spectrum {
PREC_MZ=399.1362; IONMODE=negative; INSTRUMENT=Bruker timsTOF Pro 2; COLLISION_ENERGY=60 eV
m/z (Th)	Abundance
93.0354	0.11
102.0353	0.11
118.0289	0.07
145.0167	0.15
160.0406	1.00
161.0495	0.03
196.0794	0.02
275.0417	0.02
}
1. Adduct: [M-H]-
2. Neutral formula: C24H20N2O4
3. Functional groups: amide; imide; methoxy; benzene ring
4. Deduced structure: COc1ccccc1C(NC(=O)c1ccc2c(c1)C(=O)N(C)C2=O)c1ccccc1
